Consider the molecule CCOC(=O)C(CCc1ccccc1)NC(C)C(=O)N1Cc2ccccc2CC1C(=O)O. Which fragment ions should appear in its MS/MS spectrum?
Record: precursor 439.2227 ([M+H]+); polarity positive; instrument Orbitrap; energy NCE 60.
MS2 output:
mz,intensity
117.0694,999
91.0537,534
56.0491,330
130.0856,239
102.0544,188
160.1114,144
44.0493,108
134.0961,106
45.0333,103
